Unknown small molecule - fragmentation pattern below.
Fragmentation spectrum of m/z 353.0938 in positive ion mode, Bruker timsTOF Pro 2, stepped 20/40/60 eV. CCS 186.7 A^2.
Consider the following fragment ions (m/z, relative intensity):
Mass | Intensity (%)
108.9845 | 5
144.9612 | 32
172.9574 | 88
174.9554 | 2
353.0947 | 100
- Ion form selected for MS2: [M+H]+
- Elemental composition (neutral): C16H18Cl2N4O
- Functional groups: amide, benzene ring, aryl chloride
- Can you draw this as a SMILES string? CC(C)Cc1nnc2n1CCN(C(=O)c1ccc(Cl)c(Cl)c1)C2
- Best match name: 7-(3,4-dichlorobenzoyl)-3-(2-methylpropyl)-5H,6H,7H,8H-[1,2,4]triazolo[4,3-a]pyrazine
